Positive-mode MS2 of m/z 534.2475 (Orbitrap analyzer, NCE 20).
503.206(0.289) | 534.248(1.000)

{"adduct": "[M+H]+", "neutral_mass": "533.2402", "candidate_formulas": "C30H30F3N5O (0.0 ppm), C19H38ClF6N5OS (+2.3 ppm), C18H33F5N9O2P (-2.4 ppm), C26H32N9O2P (-2.7 ppm); 137 CHNOPSFCl formulas within 5 ppm", "formula": "C30H30F3N5O", "smiles": "CNC(=O)CCc1cc(-c2ccc(-c3ccc(C(F)(F)F)cc3)cc2)nn1-c1ccc(N2CCNCC2)cc1", "name": "ILK-IN-2"}
